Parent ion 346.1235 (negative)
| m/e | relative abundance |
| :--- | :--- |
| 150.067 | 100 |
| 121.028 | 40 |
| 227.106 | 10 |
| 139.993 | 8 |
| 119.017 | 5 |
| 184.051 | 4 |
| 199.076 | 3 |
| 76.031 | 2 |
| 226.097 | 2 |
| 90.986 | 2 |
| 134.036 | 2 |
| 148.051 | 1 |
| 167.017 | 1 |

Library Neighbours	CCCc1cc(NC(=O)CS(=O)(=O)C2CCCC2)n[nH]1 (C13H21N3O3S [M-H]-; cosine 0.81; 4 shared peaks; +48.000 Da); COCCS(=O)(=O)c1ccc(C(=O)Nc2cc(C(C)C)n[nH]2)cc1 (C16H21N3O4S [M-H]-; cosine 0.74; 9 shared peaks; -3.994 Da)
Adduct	[M-H]-
Candidate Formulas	C17H21N3O3S (+1.2 ppm), C17H19ClFN5 (-1.5 ppm), C12H16F3N7O2 (-2.8 ppm), C13H20F2N5O2P (-4.3 ppm), C9H26ClN7OS2 (-6.1 ppm); 71 CHNOPSFCl formulas within 10 ppm
Formula	C17H21N3O3S
Precursor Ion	C17H20N3O3S-
Fragments	184.051 C10H6N3O-; 150.067 C7H8N3O-; 119.017 C4H7O2S-
Smiles	c1(NC(=O)c2ccc(S(=O)(=O)C3CCC3)cc2)cc(CCC)[nH]n1
Name	4-(cyclobutanesulfonyl)-N-(5-propyl-1H-pyrazol-3-yl)benzamide
Instrument	Bruker timsTOF Pro 2
Collision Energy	60 eV
Ccs	203.5
